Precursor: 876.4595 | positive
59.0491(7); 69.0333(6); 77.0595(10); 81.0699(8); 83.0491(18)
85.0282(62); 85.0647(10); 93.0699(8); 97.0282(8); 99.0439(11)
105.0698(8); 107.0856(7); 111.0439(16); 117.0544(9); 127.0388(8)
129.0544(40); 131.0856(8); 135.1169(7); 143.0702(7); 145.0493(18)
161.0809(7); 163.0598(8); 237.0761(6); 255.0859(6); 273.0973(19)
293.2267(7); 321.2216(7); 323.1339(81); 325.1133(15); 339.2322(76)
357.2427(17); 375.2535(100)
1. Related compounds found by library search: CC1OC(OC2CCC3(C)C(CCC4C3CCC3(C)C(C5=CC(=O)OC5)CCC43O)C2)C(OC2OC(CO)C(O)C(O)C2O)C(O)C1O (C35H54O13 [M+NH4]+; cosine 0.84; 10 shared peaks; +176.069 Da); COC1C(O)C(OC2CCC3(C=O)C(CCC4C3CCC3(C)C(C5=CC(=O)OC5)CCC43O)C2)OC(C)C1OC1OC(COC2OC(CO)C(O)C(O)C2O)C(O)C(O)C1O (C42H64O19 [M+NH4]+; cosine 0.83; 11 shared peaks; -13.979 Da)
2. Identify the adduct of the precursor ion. [M+NH4]+
3. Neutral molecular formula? C42H66O18
4. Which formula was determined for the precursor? C42H70NO18+
5. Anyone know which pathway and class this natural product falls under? Terpenoids / Steroids / Cardenolides
6. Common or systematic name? Thevetin B
7. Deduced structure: COC1C(O)C(OC2CCC3(C)C(CCC4C3CCC3(C)C(C5=CC(=O)OC5)CCC43O)C2)OC(C)C1OC1OC(COC2OC(CO)C(O)C(O)C2O)C(O)C(O)C1O
8. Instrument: Orbitrap ID-X, MSn scans merged into one pseudo-MS2
9. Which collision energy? merged NCE 15/20/40/60
